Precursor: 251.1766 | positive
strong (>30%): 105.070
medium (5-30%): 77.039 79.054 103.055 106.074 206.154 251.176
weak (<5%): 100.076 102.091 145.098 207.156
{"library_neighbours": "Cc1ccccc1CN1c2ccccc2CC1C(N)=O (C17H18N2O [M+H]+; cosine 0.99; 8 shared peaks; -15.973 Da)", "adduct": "[M+H]+", "candidate_formulas": "C7H22N8S (+2.0 ppm), C13H27ClO2 (-2.5 ppm), C14H22N2O2 (+4.8 ppm); 8 CHNOPSFCl formulas within 10 ppm", "formula": "C14H22N2O2", "precursor_ion": "C14H23N2O2+", "fragments": "206.154 C13H20NO+; 105.070 C8H9+; 103.055 C8H7+; 79.054 C6H7+; 77.039 C6H5+", "neutral_losses": "CH3NO (formamide (or NH3 + CO)) to 206.154", "groups": "amide; methoxy; tertiary amine; benzene ring", "smiles": "COCCN(Cc1cccc(C)c1)C(C)C(N)=O", "name": "2-[(2-methoxyethyl)[(3-methylphenyl)methyl]amino]propanamide", "instrument": "Bruker timsTOF Pro 2", "collision_energy": "stepped 20/40/60 eV"}
